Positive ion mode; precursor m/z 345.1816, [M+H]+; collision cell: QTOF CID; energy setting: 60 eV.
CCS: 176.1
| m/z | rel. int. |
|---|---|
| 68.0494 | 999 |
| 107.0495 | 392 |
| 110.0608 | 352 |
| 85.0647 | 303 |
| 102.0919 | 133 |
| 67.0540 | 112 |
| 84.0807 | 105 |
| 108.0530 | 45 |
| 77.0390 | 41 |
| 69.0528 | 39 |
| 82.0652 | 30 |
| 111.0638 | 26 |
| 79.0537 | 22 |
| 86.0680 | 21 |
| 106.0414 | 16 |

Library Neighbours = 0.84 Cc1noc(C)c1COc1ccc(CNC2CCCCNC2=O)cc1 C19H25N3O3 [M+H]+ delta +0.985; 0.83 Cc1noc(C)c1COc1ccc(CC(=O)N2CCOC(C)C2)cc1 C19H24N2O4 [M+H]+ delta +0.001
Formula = C19H24N2O4
Fragments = 110.0608 C6H8NO+; 107.0495 C7H7O+; 68.0494 C4H6N+
Smiles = Cc1noc(C)c1COc1ccc(CC(=O)NCC2CCCO2)cc1
